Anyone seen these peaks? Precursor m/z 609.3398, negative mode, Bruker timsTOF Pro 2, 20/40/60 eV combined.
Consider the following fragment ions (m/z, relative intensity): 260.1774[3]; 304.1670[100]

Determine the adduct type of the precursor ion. [2M-H]-. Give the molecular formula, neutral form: C16H23N3O3. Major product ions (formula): 304.1670 C16H22N3O3-, 260.1774 C15H22N3O-. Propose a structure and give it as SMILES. Cn1cncc1C1CC1C(=O)N1CCCC(CCC(=O)O)C1.
